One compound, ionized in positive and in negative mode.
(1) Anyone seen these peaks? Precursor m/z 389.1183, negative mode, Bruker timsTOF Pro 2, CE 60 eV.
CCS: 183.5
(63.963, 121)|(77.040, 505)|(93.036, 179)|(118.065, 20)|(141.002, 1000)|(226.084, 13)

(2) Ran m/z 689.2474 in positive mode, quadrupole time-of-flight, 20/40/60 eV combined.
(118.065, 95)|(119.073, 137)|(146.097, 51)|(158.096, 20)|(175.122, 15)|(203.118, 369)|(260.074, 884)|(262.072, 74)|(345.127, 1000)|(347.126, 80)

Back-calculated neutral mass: 344.1201 from 389.1183 as [M+HCOO]-; 344.1201 from 689.2474 as [2M+H]+.
1. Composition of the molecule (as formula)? C18H20N2O3S
2. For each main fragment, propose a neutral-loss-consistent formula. from the [2M+H]+ precursor, 345.127 C18H21N2O3S+; 260.074 C14H14NO2S+; 203.118 C12H15N2O+; 119.073 C8H9N+; 118.065 C8H8N+
3. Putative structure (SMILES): c1(S(=O)(=O)Cc2cccc(NCC(=O)NC3CC3)c2)ccccc1
